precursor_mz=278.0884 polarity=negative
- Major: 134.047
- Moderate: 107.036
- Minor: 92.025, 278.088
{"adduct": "[M-H]-", "formula": "C11H13N5O4", "fragments": "134.047 C5H4N5-", "smiles": "C=C1OC(CO)(n2cnc3c(N)ncnc32)C(O)C1O", "name": "decoyinine", "reported_from": "Streptomyces angustmyceticus", "instrument": "Orbitrap ID-X", "collision_energy": "stepped or merged NCE 15/20/60"}
